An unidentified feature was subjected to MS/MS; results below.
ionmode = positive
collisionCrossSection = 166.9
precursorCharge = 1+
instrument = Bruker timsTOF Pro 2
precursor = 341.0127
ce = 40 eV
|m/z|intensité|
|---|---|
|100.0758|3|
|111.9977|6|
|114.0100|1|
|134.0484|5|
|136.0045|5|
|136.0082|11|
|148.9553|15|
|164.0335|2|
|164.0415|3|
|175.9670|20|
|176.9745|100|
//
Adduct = [M+H]+
Formula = C11H14Cl2N2O4S
Smiles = c1c(Cl)c(O)cc(NS(=O)(=O)N2CCCOCC2)c1Cl
Name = N-(2,4-dichloro-5-hydroxyphenyl)-1,4-oxazepane-4-sulfonamide
